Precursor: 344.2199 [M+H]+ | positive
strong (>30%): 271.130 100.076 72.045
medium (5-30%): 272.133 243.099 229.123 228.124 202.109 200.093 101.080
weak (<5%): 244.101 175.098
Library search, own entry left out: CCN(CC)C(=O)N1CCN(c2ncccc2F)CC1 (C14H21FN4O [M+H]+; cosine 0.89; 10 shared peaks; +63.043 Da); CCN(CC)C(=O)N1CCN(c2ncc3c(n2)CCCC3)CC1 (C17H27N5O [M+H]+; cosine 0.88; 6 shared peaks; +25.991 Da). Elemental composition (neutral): C17H25N7O. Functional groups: urea; piperazine; pyrazole. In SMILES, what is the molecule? CCN(CC)C(=O)N1CCN(c2ccc(-n3ccc(C)n3)nn2)CC1. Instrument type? Bruker timsTOF Pro 2. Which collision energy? 40 eV. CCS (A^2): 182.3.
